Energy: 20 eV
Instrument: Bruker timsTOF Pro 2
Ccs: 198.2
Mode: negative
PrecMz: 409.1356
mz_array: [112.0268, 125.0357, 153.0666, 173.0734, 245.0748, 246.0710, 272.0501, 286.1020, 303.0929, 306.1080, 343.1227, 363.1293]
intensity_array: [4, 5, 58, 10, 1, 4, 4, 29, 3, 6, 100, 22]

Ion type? [M+HCOO]-. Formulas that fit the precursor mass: C17H27ClFO3P (+1.0 ppm), C17H21FN4O2S (+1.3 ppm), C16H26ClFN2O2S (-3.7 ppm), C11H23F3N4O4S (-5.0 ppm), C13H17FN10S (+8.7 ppm); 100 CHNOPSFCl formulas within 10 ppm. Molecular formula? C17H21FN4O2S. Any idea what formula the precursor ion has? C18H22FN4O4S-. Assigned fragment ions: 363.1293 C17H20FN4O2S-; 343.1227 C17H19N4O2S-; 286.1020 C15H16N3OS-; 173.0734 C7H10FN2O2-; 153.0666 C7H9N2O2-. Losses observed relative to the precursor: CH2O2 (formic acid from the adduct) to 363.1293. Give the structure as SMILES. CNC(=O)CN(CCCF)C(=O)c1cccc(-n2ccnc2SC)c1.
